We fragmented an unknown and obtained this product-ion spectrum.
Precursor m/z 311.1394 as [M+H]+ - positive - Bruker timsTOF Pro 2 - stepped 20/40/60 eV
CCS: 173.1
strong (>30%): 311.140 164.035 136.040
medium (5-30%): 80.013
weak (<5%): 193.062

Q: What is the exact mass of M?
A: 310.1317
Q: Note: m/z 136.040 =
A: C7H6NO2+
Q: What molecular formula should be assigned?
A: C18H18N2O3
Q: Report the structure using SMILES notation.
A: c1ccc(C2CCN(C(=O)c3ccc4c(n3)OCCO4)C2)cc1
Q: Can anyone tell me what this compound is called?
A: 1-{2H,3H-[1,4]dioxino[2,3-b]pyridine-6-carbonyl}-3-phenylpyrrolidine
